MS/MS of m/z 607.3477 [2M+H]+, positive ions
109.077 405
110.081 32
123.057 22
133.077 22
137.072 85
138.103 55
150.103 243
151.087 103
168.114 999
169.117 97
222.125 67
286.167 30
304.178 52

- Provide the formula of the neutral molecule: C15H21N5O2
- Proposed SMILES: n1cc(C2OCCC2NC(=O)Cc2c(C)n[nH]c2C)cn1C
- Instrument: Bruker timsTOF Pro 2
- Energy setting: 60 eV
- Collision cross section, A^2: 239.8
